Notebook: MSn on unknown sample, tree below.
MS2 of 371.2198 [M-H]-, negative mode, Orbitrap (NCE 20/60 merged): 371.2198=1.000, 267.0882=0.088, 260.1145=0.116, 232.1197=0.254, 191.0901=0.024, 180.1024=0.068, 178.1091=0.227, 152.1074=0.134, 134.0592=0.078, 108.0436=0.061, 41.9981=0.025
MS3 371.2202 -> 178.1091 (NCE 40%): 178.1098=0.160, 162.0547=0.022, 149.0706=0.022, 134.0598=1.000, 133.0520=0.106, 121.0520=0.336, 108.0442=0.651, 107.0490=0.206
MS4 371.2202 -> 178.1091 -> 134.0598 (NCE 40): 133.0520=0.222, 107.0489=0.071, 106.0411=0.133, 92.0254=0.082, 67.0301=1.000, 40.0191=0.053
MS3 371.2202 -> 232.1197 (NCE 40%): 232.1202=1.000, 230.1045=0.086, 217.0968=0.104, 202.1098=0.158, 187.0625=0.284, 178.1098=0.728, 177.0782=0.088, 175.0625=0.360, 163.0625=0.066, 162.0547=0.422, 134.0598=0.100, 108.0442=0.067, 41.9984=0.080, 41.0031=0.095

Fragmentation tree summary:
C19H27N6O2- -(C11H15NO2)-> C8H12N5- -(C2H6N)-> C6H6N4-
C19H27N6O2- -(C8H13NO)-> C11H14N5O-
Which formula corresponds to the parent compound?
C19H28N6O2
Known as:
1-cyclohexyl-5-oxo-N-[2-(piperazin-1-yl)pyrimidin-5-yl]pyrrolidine-3-carboxamide
Propose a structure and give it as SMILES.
C1CNCCN1c1ncc(NC(=O)C2CC(=O)N(C3CCCCC3)C2)cn1
